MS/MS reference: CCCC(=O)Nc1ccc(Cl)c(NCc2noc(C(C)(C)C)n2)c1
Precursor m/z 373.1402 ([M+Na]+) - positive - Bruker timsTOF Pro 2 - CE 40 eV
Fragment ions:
{"masses": [81.0342,138.0098,139.1240,146.0715,149.0706,155.0369,190.0821,194.0804,207.0695,225.0797,275.1532], "heights": [110,129,78,186,85,999,84,43,772,612,82], "ion": ["","C7H5ClN+","","","C8H9N2O+","C7H8ClN2+","","","C11H12ClN2+","C11H14ClN2O+",""]}
